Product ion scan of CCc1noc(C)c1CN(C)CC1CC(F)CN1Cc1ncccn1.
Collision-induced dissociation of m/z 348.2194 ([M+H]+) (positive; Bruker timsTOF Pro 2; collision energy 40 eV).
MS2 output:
strong (>30%): 107.061 [C6H7N2+] 174.103 [C10H12N3+] 194.109 [C10H13FN3+]
medium (5-30%): 80.050 [C5H6N+] 81.045 [C4H5N2+] 94.066 [C6H8N+] 95.060 [C5H7N2+] 96.045 [C5H6NO+] 157.077 172.087 [C10H10N3+]
weak (<5%): 94.053 101.064 [C5H8FN+] 114.072 [C6H9FN+] 160.086 [C9H10N3+]
